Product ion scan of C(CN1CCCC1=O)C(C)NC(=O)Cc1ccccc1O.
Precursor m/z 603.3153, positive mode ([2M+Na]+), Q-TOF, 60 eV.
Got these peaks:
313.1517,1.00 <C16H22N2NaO3+>; 179.1158,0.61 <C8H16N2NaO+>; 143.0876,0.17; 140.1060,0.08 <C8H14NO+>; 112.0900,0.05 <C7H12O+>; 110.0967,0.04 <C7H12N+>; 81.0699,0.28 <C6H9+>
CCS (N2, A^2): 240.0
